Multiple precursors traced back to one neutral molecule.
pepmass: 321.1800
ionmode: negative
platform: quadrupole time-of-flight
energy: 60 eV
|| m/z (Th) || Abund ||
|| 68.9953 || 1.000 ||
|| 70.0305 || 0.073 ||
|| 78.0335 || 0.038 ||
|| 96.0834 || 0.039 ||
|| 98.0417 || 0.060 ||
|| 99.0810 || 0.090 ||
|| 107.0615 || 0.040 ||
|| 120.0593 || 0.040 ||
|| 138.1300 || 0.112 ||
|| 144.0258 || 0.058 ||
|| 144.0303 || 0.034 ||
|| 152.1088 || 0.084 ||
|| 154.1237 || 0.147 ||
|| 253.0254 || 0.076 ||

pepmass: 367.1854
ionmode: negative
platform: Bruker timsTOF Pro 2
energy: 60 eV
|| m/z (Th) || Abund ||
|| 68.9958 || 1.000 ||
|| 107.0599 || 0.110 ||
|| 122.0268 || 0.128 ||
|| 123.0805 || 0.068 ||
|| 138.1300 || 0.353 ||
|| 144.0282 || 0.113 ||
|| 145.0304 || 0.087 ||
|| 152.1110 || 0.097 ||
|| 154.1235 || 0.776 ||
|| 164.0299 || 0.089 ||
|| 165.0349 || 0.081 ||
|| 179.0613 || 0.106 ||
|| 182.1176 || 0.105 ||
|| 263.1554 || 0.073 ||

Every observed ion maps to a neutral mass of 322.1873 from 321.1800 as [M-H]-, 322.1872 from 367.1854 as [M+HCOO]-.
What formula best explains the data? C15H25F3N2O2
Which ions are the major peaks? from the [M+HCOO]- precursor, 154.1235 C9H16NO-; 138.1300 C9H16N-; 68.9958 CF3-
Compound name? 4-tert-butyl-N-(1-cyclopropyl-2,2,2-trifluoroethyl)-3-hydroxypiperidine-1-carboxamide
Write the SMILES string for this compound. CC(C)(C)C1CCN(C(=O)NC(C2CC2)C(F)(F)F)CC1O
